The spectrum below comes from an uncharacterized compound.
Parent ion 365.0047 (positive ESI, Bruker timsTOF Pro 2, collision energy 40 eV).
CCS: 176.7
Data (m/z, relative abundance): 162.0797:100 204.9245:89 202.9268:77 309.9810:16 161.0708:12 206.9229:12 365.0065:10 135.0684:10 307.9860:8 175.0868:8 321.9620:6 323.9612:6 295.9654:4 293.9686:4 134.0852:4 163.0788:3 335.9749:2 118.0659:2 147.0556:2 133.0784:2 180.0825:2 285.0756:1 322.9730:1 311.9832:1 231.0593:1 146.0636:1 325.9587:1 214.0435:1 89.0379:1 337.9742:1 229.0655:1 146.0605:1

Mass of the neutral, [M+H]+ basis: 365.0047 - 1.0073 = 363.9974 Da
The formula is C16H14BrClN2O (-1.0 ppm, RDBE 10).
Subformula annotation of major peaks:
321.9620 C14H10BrClNO+, loss of C2H5N
307.9860 C14H12BrClN+, loss of C2H3NO
293.9686 C13H10BrClN+, loss of C3H5NO
202.9268 C7H5BrCl+, loss of C9H10N2O
175.0868 C10H11N2O+, loss of C6H4BrCl
161.0708 C9H9N2O+, loss of C7H6BrCl
Interpreted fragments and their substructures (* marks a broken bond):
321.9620 *C(=O)c1cc(NCc2ccc(Br)cc2Cl)ccc1*
307.9860 *Cc1ccc(NCc2ccc(Br)cc2Cl)cc1*
293.9686 *c1ccc(NCc2ccc(Br)cc2Cl)cc1*
202.9268 *Cc1ccc(Br)cc1Cl
It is 6-{[(4-bromo-2-chlorophenyl)methyl]amino}-2-methyl-2,3-dihydro-1H-isoindol-1-one, C16H14BrClN2O; SMILES string CN1Cc2ccc(NCc3ccc(Br)cc3Cl)cc2C1=O.
